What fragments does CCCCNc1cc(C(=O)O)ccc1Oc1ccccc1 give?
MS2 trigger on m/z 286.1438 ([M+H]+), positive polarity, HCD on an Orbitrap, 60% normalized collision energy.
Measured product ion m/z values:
#质荷比, 相对强度 [%], 归属
137.0470, 100, C7H7NO2+
93.0570, 39, C6H7N+
124.0391, 18, C6H6NO2+
120.0442, 15, C7H6NO+
152.0341, 14, C7H6NO3+
57.0696, 12, C4H9+
41.0384, 10, C3H5+
91.0539, 8, 
